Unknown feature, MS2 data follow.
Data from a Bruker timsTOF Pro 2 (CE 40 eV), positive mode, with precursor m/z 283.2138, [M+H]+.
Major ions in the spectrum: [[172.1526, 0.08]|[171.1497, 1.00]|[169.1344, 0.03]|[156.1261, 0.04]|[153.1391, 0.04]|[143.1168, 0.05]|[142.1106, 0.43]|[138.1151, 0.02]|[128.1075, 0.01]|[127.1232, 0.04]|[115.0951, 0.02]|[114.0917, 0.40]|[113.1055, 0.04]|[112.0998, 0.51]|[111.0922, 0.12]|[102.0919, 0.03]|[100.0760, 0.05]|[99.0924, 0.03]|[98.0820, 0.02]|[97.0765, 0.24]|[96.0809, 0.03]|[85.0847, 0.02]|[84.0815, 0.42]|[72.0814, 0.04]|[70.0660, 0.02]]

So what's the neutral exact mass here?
282.2056
Formula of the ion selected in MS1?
C14H27N4O2+
Determine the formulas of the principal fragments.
171.1497 C9H19N2O+; 142.1106 C7H14N2O+; 114.0917 C6H12NO+; 112.0998 C6H12N2+; 84.0815 C5H10N+
Suggest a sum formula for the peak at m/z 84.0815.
C5H10N+
Which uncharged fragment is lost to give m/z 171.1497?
C5H8N2O
Suggest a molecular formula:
C14H26N4O2
Count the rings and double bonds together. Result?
4
What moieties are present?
amide; alcohol; tertiary amine; nitrile; piperazine
Putative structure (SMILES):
CC(O)CN1CCN(C(C)C(=O)N(C)CCC#N)CC1
